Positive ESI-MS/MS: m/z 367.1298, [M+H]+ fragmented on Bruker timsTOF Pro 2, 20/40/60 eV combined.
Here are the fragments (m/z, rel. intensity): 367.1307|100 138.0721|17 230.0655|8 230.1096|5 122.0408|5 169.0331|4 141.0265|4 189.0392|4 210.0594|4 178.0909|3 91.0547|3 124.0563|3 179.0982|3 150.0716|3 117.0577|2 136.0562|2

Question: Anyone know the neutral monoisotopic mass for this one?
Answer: 366.1216
Question: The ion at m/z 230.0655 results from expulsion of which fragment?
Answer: C8H8FN
Question: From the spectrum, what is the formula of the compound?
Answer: C16H14F4N6
Question: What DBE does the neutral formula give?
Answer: 11
Question: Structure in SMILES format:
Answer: Fc1ccccc1N1CCN(c2ccc3nnc(C(F)(F)F)n3n2)CC1
